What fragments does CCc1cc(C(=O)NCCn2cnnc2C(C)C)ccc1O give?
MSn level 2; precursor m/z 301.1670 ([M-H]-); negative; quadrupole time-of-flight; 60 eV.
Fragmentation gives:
strong (>30%): 94.041 [C4H4N3-] 95.049 [C6H7O-] 110.073 [C5H8N3-] 131.038 146.062 [C9H8NO-]
medium (5-30%): 106.043 [C5H4N3-] 120.058 [C6H6N3-] 121.066 [C8H9O-] 160.077 [C10H10NO-]
weak (<5%): 145.054 [C7H5N4-] 159.069
Ion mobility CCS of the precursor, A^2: 182.7
